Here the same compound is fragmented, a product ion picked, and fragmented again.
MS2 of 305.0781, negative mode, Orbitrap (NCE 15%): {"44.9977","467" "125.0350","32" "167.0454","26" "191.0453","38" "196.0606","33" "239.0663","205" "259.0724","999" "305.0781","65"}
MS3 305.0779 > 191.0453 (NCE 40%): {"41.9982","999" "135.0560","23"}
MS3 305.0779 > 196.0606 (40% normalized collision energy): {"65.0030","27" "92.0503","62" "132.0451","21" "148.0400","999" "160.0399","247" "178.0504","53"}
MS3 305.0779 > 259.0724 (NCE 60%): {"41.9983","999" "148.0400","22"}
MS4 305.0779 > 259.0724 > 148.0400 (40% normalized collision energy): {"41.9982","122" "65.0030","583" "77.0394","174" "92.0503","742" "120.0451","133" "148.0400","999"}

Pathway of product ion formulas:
C11H14FN2O7- -(C2H7FO4)-> C9H7N2O3-
C11H14FN2O7- -(C2H4FNO3)-> C9H10NO4-
C11H14FN2O7- -(CH2O2)-> C10H12FN2O5-
What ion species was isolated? [M+HCOO]-. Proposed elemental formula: C10H13FN2O5. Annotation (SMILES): Cc1cn(C2OC(CO)C(O)C2F)c(=O)[nH]c1=O. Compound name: Clevudine.
